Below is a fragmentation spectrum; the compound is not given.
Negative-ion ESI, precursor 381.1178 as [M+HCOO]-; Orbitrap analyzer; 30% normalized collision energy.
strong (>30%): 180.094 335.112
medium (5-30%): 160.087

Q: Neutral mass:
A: 336.1198
Q: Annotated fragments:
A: 335.112 C16H14F3N4O-, 180.094 C9H11FN3-, 160.087 C9H10N3-
Q: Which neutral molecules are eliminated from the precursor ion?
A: CH2O2 (formic acid from the adduct) to 335.112
Q: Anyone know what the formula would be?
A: C16H15F3N4O
Q: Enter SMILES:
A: O=C(Nc1cc(F)cc(F)c1)N1CCN(c2ncccc2F)CC1
